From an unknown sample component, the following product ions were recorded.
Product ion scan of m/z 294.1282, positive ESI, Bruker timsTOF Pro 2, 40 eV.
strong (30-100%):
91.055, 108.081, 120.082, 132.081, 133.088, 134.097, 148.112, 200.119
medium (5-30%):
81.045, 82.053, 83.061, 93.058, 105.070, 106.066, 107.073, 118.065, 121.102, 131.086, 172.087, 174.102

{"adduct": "[M+H]+", "formula": "C14H19N3O2S", "smiles": "Cn1nccc1S(=O)(=O)Nc1ccc(C(C)(C)C)cc1", "name": "N-(4-tert-butylphenyl)-1-methyl-1H-pyrazole-5-sulfonamide"}
